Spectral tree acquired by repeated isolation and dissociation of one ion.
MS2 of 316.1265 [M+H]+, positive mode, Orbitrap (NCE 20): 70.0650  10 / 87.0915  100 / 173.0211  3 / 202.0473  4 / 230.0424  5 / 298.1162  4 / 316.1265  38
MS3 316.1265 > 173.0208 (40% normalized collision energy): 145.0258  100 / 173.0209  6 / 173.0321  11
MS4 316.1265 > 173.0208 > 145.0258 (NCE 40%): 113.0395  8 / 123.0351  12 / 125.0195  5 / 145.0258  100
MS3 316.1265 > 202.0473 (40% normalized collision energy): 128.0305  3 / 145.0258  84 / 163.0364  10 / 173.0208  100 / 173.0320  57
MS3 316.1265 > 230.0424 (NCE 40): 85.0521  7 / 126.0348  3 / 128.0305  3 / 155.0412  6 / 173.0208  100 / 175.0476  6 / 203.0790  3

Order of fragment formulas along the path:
C14H17F3N3O2+ -(C6H13N3O)-> C8H4F3O+ -(CO)-> C7H4F3+
C14H17F3N3O2+ -(C5H10N2O)-> C9H7F3NO+
C14H17F3N3O2+ -(C4H10N2)-> C10H7F3NO2+
1. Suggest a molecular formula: C14H16F3N3O2
2. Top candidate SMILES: NC1CCN(C(=O)CNC(=O)c2cccc(C(F)(F)F)c2)C1
